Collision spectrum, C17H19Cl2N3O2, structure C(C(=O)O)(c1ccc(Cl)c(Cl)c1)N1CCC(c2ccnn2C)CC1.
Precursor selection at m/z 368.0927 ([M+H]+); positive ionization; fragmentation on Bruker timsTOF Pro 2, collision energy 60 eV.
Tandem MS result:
m/z (Th) | Abundance | Ion
---: | ---: | ---:
75.024 | 5 | C6H3+
84.082 | 7 | C5H10N+
95.061 | 3 | C5H7N2+
109.077 | 10 | C6H9N2+
111.000 | 100 | C6H4Cl+
139.006 | 7 | 
146.977 | 40 | C6H5Cl2+
158.977 | 13 | C7H5Cl2+
166.134 | 4 | C9H16N3+
167.998 | 8 | 
174.972 | 21 | C7H5Cl2O+
CCS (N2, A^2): 191.1
